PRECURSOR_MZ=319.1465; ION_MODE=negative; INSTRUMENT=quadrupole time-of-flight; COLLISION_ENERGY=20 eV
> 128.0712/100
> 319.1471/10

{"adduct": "[M-H]-", "formula": "C17H21FN2O3", "fragments": "128.0712 C6H10NO2-", "smiles": "O=C(O)C1CCCN(C(=O)NC2CC(c3cccc(F)c3)C2)C1"}
